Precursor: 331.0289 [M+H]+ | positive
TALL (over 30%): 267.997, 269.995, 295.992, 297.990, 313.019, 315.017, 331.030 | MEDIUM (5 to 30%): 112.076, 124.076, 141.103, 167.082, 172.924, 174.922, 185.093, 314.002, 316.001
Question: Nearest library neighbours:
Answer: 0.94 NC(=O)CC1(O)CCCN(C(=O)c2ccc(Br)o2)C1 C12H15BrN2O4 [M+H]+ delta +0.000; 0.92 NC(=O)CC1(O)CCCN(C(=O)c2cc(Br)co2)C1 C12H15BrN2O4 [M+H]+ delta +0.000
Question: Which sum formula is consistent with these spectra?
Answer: C12H15BrN2O4
Question: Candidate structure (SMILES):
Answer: NC(=O)CC1(O)CCCN(C(=O)c2occc2Br)C1
Question: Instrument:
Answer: Bruker timsTOF Pro 2
Question: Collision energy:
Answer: 20 eV
Question: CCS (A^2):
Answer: 159.1
